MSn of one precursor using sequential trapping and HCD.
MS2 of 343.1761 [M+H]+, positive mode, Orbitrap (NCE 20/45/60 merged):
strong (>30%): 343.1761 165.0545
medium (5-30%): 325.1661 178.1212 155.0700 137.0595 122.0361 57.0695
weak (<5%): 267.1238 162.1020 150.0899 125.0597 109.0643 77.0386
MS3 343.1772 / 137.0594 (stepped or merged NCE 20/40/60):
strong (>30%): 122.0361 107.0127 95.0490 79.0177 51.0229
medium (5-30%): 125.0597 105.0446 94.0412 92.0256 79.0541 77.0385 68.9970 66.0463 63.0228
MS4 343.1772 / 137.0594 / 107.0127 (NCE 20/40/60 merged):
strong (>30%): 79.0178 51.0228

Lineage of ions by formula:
C18H23N4O3+, minus C10H14N4O gives C8H9O2+, minus C2H6 gives C6H3O2+
Assigned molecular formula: C18H22N4O3
What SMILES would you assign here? c1cnc(N2CCCC2)nc1CNC(=O)c1cc(OC)cc(OC)c1
